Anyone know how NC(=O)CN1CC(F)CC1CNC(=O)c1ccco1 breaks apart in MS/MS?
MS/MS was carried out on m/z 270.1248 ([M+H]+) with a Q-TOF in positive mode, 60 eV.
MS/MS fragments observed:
[67.055,4%] "C5H7+",[77.039,3%],[78.034,4%] "C5H4N+",[80.049,4%] "C5H6N+",[82.065,6%] "C5H8N+",[93.057,7%] "C6H7N+",[94.065,42%] "C6H8N+",[95.013,100%] "C5H3O2+",[102.072,3%] "C5H9FN+",[112.056,2%] "C6H7FN+",[114.071,19%] "C6H9FN+"
CCS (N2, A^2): 156.0
